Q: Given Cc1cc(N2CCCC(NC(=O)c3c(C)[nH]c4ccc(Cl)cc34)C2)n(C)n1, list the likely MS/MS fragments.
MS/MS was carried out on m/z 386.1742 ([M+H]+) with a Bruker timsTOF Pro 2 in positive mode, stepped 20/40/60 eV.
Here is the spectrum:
124.0874|3% "C6H10N3+"
128.0500|3% "C9H6N+"
164.0265|12% "C9H7ClN+"
178.1343|11% "C10H16N3+"
192.0216|100% "C10H7ClNO+"
195.1611|41% "C10H19N4+"
386.1749|41% "C20H25ClN5O+"
